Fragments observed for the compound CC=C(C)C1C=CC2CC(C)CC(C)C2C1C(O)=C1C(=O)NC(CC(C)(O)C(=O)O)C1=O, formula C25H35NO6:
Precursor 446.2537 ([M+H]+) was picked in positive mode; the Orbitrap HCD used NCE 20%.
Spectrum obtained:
ABUNDANT, > 30 %: 203.1797, 428.2433, 446.2535. LESS ABUNDANT, 5–30 %: 198.0764, 202.0712, 219.2112, 227.1797, 244.0816, 350.1598, 358.1646, 376.1754.
